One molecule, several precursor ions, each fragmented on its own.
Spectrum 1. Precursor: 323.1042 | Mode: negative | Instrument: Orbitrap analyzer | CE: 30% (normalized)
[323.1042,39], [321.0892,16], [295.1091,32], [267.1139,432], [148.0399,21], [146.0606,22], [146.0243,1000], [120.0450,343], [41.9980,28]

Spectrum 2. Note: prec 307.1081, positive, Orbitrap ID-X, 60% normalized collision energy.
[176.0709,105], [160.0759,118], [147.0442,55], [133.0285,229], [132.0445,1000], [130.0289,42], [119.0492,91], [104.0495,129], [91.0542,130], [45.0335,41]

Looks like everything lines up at 324.1115 from 323.1042 as [M-H]-, 324.1114 from 307.1081 as [M+H-H2O]+ neutral.
1. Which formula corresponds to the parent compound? C18H16N2O4
2. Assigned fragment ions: from the [M+H-H2O]+ precursor, 160.0759 C10H10NO+; 133.0285 C8H5O2+; 132.0445 C8H6NO+; 104.0495 C7H6N+; 91.0542 C7H7+
3. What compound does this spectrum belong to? 2,2'-ethane-1,2-diylbis(3-hydroxy-2,3-dihydro-1H-isoindol-1-one)
4. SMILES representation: O=C1c2ccccc2C(O)N1CCN1C(=O)c2ccccc2C1O
